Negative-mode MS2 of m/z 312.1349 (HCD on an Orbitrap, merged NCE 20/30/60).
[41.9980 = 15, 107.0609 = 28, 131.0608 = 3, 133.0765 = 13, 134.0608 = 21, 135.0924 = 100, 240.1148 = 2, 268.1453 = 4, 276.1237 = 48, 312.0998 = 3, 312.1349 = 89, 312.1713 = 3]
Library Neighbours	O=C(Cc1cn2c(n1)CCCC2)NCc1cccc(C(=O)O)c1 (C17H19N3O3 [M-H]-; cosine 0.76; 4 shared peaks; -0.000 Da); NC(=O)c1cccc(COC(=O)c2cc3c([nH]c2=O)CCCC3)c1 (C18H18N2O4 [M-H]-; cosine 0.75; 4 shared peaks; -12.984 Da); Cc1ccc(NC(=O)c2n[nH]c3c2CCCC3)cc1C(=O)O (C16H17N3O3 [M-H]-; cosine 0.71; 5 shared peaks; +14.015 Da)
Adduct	[M-H]-
Formula	C17H19N3O3
Groups	carboxylic acid, amide, benzene ring, imidazole
Smiles	O=C(Cc1cn2c(n1)CCCC2)NCc1ccc(C(=O)O)cc1
Name	4-[(2-{5H,6H,7H,8H-imidazo[1,2-a]pyridin-2-yl}acetamido)methyl]benzoic acid
